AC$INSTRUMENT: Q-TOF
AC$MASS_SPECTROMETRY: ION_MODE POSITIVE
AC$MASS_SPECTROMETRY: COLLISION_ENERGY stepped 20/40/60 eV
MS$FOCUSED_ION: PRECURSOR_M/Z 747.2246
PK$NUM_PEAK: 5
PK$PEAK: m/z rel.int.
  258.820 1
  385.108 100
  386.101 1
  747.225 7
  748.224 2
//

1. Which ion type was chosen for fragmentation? [2M+Na]+
2. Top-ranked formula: C20H15FN4O2
3. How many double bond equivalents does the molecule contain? 15
